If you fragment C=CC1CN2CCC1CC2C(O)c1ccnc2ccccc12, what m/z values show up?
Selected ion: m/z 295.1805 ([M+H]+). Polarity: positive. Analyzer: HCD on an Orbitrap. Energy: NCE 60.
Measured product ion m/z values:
#mz,Relative,assignment
44.0494,192,C2H6N+
67.0540,252,C5H7+
79.0540,1000,C6H7+
81.0696,986,C6H9+
82.0649,211,C5H8N+
130.0650,374,C9H8N+
142.0651,374,C10H8N+
143.0729,197,C10H9N+
154.0650,266,C11H8N+
156.0808,364,C11H10N+
167.0731,195,C12H9N+
168.0808,353,C12H10N+
